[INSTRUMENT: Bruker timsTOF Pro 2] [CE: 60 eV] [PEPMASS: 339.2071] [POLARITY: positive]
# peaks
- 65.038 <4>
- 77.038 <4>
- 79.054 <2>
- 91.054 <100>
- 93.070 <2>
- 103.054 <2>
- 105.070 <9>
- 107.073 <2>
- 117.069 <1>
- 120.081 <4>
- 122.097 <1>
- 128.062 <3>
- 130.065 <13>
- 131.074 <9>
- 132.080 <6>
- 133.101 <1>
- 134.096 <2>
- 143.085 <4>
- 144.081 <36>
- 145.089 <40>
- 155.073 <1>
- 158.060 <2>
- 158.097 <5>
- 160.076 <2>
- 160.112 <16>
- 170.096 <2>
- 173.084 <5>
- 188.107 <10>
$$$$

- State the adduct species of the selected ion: [M+H]+
- Which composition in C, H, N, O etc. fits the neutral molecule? C21H26N2O2
- Which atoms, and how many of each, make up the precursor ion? C21H27N2O2+
- Loss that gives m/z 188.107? C9H13NO
- What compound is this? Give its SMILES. Cc1cc(C)cc(NC(=O)CC2CN(Cc3ccccc3)CCO2)c1
